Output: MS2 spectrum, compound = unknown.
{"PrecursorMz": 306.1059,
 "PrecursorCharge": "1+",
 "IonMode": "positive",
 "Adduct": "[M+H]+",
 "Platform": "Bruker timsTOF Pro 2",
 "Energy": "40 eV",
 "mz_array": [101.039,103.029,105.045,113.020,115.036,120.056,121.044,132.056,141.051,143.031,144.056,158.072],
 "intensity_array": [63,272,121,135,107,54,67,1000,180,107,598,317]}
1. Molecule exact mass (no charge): 305.0976
2. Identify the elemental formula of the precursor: C15H14F2N3O2+
3. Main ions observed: 141.051 C8H7F2+; 132.056 C7H6N3+; 113.020 C6H3F2+; 105.045 C6H5N2+; 103.029 C6H3N2+
4. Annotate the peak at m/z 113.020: C6H3F2+
5. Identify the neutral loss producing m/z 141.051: C7H7N3O2
6. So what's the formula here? C15H13F2N3O2
7. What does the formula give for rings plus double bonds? 10
8. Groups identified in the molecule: alcohol; nitrile; benzene ring; pyridine; aryl fluoride
9. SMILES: C(Oc1ccc(F)c(F)c1)C(O)CNc1ccc(C#N)cn1
